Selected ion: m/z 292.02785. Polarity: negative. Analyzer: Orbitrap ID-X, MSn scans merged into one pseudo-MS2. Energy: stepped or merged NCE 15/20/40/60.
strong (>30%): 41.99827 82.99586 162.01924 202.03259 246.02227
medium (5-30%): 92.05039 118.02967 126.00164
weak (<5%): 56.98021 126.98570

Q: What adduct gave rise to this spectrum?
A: [M+HCOO]-
Q: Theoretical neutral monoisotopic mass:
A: 247.0303
Q: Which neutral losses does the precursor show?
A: CH2O2 (formic acid from the adduct) to 246.02227
Q: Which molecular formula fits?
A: C12H9NO3S
Q: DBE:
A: 9
Q: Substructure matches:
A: carboxylic acid, amide, benzene ring, thiophene
Q: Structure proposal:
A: OC(=O)c1cccc(NC(=O)c2cccs2)c1
